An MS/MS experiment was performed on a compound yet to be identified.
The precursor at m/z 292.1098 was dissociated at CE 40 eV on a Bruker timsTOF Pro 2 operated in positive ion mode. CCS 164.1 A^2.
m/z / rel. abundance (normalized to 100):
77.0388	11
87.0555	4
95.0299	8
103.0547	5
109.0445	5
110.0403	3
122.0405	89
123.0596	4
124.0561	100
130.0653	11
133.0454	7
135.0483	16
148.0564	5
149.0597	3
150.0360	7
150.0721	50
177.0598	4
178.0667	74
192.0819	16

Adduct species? [M+H]+
Monoisotopic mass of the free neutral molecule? 291.1019
Formula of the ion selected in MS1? C14H15FN3O3+
Formula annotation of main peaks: 178.0667 C10H9FNO+, 124.0561 C7H7FN+, 122.0405 C7H5FN+
Assignment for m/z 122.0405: C7H5FN+
Interpret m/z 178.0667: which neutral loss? C4H6N2O2
Diagnostic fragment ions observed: 109.0445 = fluorobenzyl; 77.0388 = phenyl
Proposed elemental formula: C14H14FN3O3
Total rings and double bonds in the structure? 9
Which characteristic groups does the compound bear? lactam, methoxy, benzene ring, aryl fluoride
Output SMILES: COCc1noc(C2CC(=O)N(c3ccccc3F)C2)n1
